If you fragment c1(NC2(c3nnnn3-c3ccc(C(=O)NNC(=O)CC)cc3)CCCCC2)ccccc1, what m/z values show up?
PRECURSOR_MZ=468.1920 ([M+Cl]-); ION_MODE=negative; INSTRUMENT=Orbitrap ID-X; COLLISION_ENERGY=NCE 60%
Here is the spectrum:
Mz: 41.9979 | rel: 87
Mz: 113.0347 | rel: 224
Mz: 116.0370 | rel: 166
Mz: 117.0448 | rel: 1000
Mz: 119.0240 | rel: 52
Mz: 132.0317 | rel: 102
Mz: 144.0316 | rel: 117
Mz: 145.0394 | rel: 87
Mz: 156.0428 | rel: 64
Mz: 158.0345 | rel: 88
Mz: 160.0503 | rel: 132
Mz: 174.0532 | rel: 178
Mz: 175.0610 | rel: 380
Mz: 197.1068 | rel: 177
Mz: 240.1124 | rel: 46
Mz: 311.1490 | rel: 78
